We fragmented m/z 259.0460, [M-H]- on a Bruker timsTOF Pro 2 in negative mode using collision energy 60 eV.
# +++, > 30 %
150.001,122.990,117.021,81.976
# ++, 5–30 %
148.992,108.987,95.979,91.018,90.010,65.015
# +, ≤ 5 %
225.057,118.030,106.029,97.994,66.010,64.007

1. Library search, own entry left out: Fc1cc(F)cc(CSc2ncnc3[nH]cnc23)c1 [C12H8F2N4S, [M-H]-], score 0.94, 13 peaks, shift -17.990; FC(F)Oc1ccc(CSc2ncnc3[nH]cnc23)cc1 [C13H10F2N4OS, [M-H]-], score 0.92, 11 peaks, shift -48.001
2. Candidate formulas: C12H9FN4S (+0.3 ppm), C11H11ClF2N2O (+1.8 ppm), C11H14ClFN2S (-6.7 ppm), C8H17FO4S2 (-7.5 ppm), C14H12O3S (+9.8 ppm); 32 CHNOPSFCl formulas within 10 ppm
3. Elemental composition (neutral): C12H9FN4S
4. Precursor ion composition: C12H8FN4S-
5. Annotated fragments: 150.001 C5H2N4S-, 148.992 C5HN4S-, 117.021 C5HN4-
6. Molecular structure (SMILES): c12nc[nH]c1ncnc2SCc1cccc(F)c1
